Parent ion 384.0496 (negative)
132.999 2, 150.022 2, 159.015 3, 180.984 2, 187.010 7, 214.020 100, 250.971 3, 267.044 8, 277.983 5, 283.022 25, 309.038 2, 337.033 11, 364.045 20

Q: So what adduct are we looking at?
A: [M-H]-
Q: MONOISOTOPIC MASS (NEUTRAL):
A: 385.0566
Q: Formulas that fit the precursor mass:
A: C15H16FN3O4S2 (+0.6 ppm), C10H14ClF6N5S (+1.6 ppm), C13H17ClFNO9 (-1.8 ppm), C15H20Cl2F2NO2P (-2.1 ppm), C10H22F2NO6PS2 (-6.6 ppm); 177 CHNOPSFCl formulas within 10 ppm
Q: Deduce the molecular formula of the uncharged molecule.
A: C15H16FN3O4S2
Q: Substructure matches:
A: amide, sulfonamide, benzene ring, morpholine, thiazole, aryl fluoride
Q: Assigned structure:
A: O=C(Cc1cscn1)Nc1cc(S(=O)(=O)N2CCOCC2)ccc1F
Q: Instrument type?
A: Bruker timsTOF Pro 2
Q: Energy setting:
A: 40 eV
Q: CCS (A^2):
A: 186.7
